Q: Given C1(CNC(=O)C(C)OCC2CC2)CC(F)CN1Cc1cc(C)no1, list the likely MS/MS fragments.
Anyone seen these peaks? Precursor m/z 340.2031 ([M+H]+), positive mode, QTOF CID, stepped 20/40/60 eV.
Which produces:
intense, 30-100% at m/z 203.1195 340.2035 286.1564.
moderate, 5-30% at m/z 197.1089 94.0657 114.0718 96.0448 82.0657 102.0719.
faint, 0-5% at m/z 183.1132 177.1027 131.0981.
